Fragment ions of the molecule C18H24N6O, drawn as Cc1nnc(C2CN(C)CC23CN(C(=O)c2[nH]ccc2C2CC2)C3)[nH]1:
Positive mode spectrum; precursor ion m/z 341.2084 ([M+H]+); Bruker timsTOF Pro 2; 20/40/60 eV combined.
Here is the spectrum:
106.066 15 C7H8N+
136.088 9 C7H10N3+
148.088 19 C8H10N3+
165.114 7 C8H13N4+
179.130 22 C9H15N4+
208.157 100 C10H18N5+
234.136 17 C11H16N5O+
341.210 59 C18H25N6O+
CCS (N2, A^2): 188.7
